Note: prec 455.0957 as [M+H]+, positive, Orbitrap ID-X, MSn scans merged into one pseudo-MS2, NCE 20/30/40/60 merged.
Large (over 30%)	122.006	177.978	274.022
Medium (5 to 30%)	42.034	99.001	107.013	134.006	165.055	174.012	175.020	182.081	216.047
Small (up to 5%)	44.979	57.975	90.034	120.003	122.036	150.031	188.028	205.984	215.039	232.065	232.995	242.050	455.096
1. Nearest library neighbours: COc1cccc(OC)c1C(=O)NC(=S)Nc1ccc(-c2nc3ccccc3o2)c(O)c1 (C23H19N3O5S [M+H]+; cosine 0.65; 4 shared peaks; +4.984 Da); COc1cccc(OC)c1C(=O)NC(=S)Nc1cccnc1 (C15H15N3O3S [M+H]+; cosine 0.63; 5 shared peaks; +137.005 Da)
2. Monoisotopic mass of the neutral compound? 454.0882
3. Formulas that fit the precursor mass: C16H20F6O6S (-0.1 ppm), C20H18N6O3S2 (+0.5 ppm), C27H18O5S (+2.0 ppm), C16H17F2N8O2PS (-3.7 ppm), C19H15ClN8O4 (-4.5 ppm); 190 CHNOPSFCl formulas within 5 ppm
4. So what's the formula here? C20H18N6O3S2
5. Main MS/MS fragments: 274.022 C11H8N5S2+, 182.081 C9H12NO3+, 165.055 C9H9O3+
6. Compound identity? 2,6-dimethoxy-N-{[3-(3-methyl[1,2,4]triazolo[3,4-b][1,3,4]thiadiazol-6-yl)phenyl]carbamothioyl}benzamide
7. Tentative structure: COc1cccc(OC)c1C(=O)NC(=S)Nc1cccc(-c2nn3c(C)nnc3s2)c1
